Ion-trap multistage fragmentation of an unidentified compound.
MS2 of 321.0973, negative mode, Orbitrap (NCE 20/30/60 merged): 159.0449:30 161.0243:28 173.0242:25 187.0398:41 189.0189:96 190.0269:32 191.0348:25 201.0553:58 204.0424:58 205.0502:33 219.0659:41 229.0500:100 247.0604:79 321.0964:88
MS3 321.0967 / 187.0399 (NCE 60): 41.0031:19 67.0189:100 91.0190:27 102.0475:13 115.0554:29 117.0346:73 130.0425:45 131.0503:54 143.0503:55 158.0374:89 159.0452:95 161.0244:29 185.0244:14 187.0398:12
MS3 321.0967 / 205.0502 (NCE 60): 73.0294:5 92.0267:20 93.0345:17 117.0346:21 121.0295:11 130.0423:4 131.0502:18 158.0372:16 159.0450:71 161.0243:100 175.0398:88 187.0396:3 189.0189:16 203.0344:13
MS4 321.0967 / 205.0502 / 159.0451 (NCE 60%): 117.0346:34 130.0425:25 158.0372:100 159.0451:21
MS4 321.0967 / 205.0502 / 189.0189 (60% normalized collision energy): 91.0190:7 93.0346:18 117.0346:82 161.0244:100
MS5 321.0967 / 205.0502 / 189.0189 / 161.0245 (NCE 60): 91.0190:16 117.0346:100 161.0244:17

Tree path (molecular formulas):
C16H17O7-, minus C5H10O4 gives C11H7O3-
C16H17O7-, minus C5H8O3 gives C11H9O4-, minus CH2O2 gives C10H7O2-
C16H17O7-, minus C5H8O3 gives C11H9O4-, minus CH4 gives C10H5O4-, minus CO gives C9H5O3-
1. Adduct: [M-H]-
2. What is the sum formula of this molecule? C16H18O7
3. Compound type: Organoheterocyclic compounds > Naphthopyrans > Naphthopyranones
4. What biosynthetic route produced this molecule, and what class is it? Polyketides / Naphthalenes
5. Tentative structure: C(CO)C1CC2(O)C(=O)c3cccc(O)c3C(=O)C2(O)C(C)O1
6. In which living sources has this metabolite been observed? Streptomyces hebeiensis
